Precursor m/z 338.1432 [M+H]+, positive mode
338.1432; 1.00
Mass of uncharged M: 337.1361. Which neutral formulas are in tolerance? C18H19N5S (-0.6 ppm), C16H21FN3O2P (+1.1 ppm), C15H20FN5OS (-4.0 ppm), C15H26ClFNO2P (-4.3 ppm); 24 CHNOPSFCl formulas within 5 ppm. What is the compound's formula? C18H19N5S. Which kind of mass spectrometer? Orbitrap ID-X. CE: NCE 20%.
